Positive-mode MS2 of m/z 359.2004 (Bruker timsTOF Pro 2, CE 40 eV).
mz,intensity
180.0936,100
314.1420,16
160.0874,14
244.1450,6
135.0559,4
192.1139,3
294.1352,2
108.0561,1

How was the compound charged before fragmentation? [M+H]+. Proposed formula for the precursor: C18H24FN6O+. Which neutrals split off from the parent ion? C2H7N (dimethylamine or ethylamine) to 314.1420. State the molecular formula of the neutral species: C18H23FN6O. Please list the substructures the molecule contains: amide, aniline nitrogen, pyridine, pyrrolidine, pyrimidine. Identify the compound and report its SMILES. CN(C)C(=O)c1ccc(N(C)CC2CC(F)CN2c2ccncn2)nc1.
